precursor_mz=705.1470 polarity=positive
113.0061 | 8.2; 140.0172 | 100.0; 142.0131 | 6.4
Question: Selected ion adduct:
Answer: [2M+H]+
Question: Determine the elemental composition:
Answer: C16H14F2N2O3S
Question: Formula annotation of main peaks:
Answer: 113.0061 C5H5OS+
Question: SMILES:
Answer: NC(=O)c1csc(CN2CC3Oc4c(F)ccc(F)c4OC3C2)c1
Question: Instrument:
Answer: Bruker timsTOF Pro 2
Question: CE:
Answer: 60 eV
Question: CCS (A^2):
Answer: 236.0
